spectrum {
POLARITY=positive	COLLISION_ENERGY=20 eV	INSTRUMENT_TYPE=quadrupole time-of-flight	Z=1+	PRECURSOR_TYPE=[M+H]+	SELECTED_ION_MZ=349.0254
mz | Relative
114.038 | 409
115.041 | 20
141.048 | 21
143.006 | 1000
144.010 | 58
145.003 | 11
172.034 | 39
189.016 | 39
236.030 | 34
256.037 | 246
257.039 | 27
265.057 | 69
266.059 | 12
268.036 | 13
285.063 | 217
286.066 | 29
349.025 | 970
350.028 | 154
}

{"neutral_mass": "348.0169", "precursor_ion": "C13H15ClFN2O2S2+", "fragments": "143.006 C7H5ClF+, 114.038 C5H8NS+", "formula": "C13H14ClFN2O2S2", "rdbe": "7", "groups": "sulfonamide, benzene ring, thiazole, aryl fluoride, aryl chloride", "smiles": "C(CNS(=O)(=O)Cc1ccc(F)c(Cl)c1)c1ncc(C)s1", "name": "1-(3-chloro-4-fluorophenyl)-N-[2-(5-methyl-1,3-thiazol-2-yl)ethyl]methanesulfonamide"}
